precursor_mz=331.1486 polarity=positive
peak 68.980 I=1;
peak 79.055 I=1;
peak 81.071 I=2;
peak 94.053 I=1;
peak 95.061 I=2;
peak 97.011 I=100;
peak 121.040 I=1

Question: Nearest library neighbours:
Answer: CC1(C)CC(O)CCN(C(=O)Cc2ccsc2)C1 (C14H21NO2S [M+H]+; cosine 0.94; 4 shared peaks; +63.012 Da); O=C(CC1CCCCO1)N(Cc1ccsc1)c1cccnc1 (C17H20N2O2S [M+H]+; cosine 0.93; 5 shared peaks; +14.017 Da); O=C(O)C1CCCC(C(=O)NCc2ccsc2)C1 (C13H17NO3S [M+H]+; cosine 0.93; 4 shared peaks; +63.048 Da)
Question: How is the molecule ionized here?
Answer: [M+H]+
Question: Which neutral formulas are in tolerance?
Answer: C18H22N2O2S (+3.4 ppm), C8H20F2N8O2S (+4.6 ppm), C10H19ClN10O (-5.6 ppm), C15H23F5S (-8.3 ppm); 57 CHNOPSFCl formulas within 10 ppm
Question: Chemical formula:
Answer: C18H22N2O2S
Question: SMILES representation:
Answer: O=C(CCC1CCCCO1)N(Cc1ccsc1)c1cccnc1
Question: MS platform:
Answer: Bruker timsTOF Pro 2
Question: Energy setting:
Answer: 60 eV
Question: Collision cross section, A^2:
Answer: 182.3
